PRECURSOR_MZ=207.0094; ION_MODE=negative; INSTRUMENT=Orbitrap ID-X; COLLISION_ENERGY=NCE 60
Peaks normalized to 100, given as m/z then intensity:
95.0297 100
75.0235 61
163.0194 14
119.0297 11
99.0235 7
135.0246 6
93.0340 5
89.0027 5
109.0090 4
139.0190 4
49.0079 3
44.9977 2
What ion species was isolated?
[M-H]-
Neutral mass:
208.0172
Precursor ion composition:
C10H4FO4-
Fragmentation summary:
163.0194 C9H4FO2-, 119.0297 C8H4F-, 99.0235 C8H3-
Interpret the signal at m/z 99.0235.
C8H3-
What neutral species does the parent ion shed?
CO2 (carbon dioxide) to 163.0194
Molecular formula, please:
C10H5FO4
rdbe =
8
Predicted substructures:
carboxylic acid; benzene ring; aryl fluoride
Suggested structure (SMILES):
O=C(O)c1cc(=O)c2ccc(F)cc2o1
